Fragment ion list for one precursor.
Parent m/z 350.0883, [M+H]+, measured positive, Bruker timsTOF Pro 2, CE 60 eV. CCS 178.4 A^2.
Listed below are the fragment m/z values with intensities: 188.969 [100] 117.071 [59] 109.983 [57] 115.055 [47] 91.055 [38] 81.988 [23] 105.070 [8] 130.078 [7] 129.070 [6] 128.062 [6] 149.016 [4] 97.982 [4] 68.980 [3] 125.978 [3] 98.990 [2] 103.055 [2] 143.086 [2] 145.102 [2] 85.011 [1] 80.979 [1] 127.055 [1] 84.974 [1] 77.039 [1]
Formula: C17H19NO3S2
Smiles: CS(=O)(=O)c1cc(C(=O)NCCC2CCc3ccccc32)cs1
Name: N-[2-(2,3-dihydro-1H-inden-1-yl)ethyl]-5-methanesulfonylthiophene-3-carboxamide
